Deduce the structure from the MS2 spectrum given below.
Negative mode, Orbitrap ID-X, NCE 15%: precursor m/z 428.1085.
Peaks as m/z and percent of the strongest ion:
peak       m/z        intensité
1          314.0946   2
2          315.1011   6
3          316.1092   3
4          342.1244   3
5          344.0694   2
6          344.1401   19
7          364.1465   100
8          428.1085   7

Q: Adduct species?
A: [M-H]-
Q: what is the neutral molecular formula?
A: C21H20FN3O4S
Q: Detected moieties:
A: amide, aniline nitrogen, sulfonamide, benzene ring, aryl fluoride
Q: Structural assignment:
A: CCOc1ccc2ccccc2c1C(=O)Nc1cc2c(cc1F)N(C)S(=O)(=O)N2C
